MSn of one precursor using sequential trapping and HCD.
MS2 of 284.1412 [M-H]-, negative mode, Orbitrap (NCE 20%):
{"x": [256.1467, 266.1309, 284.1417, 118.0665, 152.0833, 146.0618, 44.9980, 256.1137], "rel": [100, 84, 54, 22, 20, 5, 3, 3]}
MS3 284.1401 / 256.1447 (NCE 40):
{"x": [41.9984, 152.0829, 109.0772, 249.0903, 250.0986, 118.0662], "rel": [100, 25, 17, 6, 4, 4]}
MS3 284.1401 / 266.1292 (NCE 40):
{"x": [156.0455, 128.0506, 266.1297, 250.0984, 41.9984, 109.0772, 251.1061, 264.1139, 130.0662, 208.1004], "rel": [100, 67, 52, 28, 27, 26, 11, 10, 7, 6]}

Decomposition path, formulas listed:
C16H18N3O2-, minus CO gives C15H18N3O-
C16H18N3O2-, minus H2O gives C16H16N3O-
1. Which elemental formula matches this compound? C16H19N3O2
2. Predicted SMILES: CCc1nn(C)cc1C(=O)NC1c2ccccc2CC1O
